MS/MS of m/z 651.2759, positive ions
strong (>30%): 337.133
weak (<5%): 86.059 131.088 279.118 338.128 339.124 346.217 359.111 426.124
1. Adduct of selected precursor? [2M+Na]+
2. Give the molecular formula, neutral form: C18H19FN2O2
3. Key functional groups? amide, phenol, aniline nitrogen, benzene ring, piperazine, aryl fluoride
4. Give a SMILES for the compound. O=C(Cc1ccc(O)cc1)N1CCN(c2ccccc2F)CC1
5. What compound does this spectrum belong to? 1-[4-(2-fluorophenyl)piperazin-1-yl]-2-(4-hydroxyphenyl)ethan-1-one
6. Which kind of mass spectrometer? Bruker timsTOF Pro 2
7. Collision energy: 60 eV
8. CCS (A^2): 261.6
